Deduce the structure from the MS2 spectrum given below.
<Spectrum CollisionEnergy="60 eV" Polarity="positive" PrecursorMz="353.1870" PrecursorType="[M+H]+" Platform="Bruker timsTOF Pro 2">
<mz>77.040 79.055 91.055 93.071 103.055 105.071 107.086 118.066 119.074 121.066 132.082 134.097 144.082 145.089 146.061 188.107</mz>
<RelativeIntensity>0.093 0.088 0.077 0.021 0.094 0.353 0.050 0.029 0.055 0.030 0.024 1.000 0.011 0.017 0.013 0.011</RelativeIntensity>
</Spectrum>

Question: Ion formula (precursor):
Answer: C21H25N2O3+
Question: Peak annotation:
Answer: 134.097 C9H12N+, 119.074 C8H9N+, 107.086 C8H11+, 105.071 C8H9+, 103.055 C8H7+, 91.055 C7H7+, 79.055 C6H7+, 77.040 C6H5+
Question: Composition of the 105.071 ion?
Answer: C8H9+
Question: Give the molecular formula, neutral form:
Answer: C21H24N2O3
Question: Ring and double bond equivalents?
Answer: 11
Question: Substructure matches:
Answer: amide; lactam; phenol; benzene ring
Question: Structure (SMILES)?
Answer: Cc1cccc(N2CC(C(=O)NCCc3cccc(O)c3)CC2=O)c1C
